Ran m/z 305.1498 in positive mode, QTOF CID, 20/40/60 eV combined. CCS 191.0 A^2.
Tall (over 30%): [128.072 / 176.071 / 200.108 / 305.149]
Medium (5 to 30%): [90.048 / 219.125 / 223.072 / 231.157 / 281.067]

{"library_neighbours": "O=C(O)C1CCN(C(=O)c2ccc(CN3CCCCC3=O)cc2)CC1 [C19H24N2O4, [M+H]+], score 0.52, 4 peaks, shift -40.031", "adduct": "[M+H]+", "neutral_mass": "304.1423", "candidate_formulas": "C16H20N2O4 (+0.7 ppm), C12H24F3O3P (+3.3 ppm), C11H20F4N2O3 (+5.0 ppm), C14H19F3N2O2 (+8.7 ppm); 29 CHNOPSFCl formulas within 10 ppm", "formula": "C16H20N2O4", "fragments": "219.125 C13H17NO2+; 200.108 C13H14NO+; 176.071 C10H10NO2+; 128.072 C6H10NO2+; 90.048 C7H6+", "smiles": "OC(=O)C1(C)CCN(C(=O)c2ccc(CNC(C)=O)cc2)C1"}
